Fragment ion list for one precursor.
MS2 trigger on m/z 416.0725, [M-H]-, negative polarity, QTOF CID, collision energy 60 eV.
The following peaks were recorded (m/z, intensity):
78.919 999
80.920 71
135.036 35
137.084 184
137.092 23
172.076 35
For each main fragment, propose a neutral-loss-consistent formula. 172.076 C11H10NO-; 137.084 C6H9N4-; 78.919 Br-
To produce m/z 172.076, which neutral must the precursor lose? C7H9BrN4O
Formula: C18H20BrN5O2
Structure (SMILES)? c1cc(Br)ccc1C(=O)N1CCCC1C(=O)Nc1nnc2n1CCCC2
